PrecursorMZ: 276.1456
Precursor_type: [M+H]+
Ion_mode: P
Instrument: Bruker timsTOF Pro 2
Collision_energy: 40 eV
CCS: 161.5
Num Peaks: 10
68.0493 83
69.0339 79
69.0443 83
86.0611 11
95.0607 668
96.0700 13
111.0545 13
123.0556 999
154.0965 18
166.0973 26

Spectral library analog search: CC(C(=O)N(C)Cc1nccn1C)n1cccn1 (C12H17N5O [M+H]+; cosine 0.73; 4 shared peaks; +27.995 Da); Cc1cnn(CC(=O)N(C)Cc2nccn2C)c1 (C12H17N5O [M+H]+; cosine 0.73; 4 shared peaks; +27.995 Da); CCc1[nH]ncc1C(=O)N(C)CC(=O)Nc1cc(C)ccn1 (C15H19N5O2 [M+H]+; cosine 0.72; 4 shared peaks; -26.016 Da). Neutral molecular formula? C13H17N5O2. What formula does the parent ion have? C13H18N5O2+. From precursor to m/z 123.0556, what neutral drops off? C7H11N3O. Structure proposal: Cn1nccc1CC(=O)NC1CC(O)C1n1cccn1.
